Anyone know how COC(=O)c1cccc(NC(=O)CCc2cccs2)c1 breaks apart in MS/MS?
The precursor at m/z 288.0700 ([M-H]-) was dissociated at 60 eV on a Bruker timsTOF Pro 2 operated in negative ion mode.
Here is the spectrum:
<pre>
* 82.9968 -> 12 "C4H3S-";
* 91.0427 -> 100 "C6H5N-";
* 96.0040 -> 12 "C5H4S-";
* 109.0120 -> 9 "C6H5S-";
* 111.0284 -> 5 "C6H7S-";
* 131.0376 -> 36 "C8H5NO-";
* 135.0312 -> 10 "C7H5NO2-";
* 135.0372 -> 2;
* 190.0501 -> 5 "C10H8NO3-"
</pre>
